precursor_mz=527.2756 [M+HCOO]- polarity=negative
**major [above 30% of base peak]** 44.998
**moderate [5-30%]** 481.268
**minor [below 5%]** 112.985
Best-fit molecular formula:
C28H38N2O5
Q: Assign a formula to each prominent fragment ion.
481.268 C28H37N2O5-
Which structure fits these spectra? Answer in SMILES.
CCOc1cc(CNC(=O)C2CCCN(C(=O)c3cc(C)cc(C)c3)C2)cc(OCC)c1OCC
MS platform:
Orbitrap ID-X
Collision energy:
NCE 15%
